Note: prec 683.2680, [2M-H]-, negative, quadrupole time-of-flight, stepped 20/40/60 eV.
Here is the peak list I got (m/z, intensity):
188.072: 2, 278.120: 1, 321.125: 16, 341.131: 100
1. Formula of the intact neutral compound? C19H19FN2O3
2. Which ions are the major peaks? 341.131 C19H18FN2O3-
3. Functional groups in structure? amide, phenol, benzene ring, piperidine, aryl fluoride
4. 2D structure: O=C(Nc1ccc(O)cc1F)C1CCCN(C(=O)c2ccccc2)C1
